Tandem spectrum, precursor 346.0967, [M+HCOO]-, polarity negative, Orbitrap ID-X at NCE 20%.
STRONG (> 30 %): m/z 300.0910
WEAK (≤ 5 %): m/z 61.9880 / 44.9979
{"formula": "C16H16ClN3O", "precursor_ion": "C17H17ClN3O3-", "smiles": "n1(Cc2cccc(Cl)c2)c(NCCO)nc2ccccc21"}
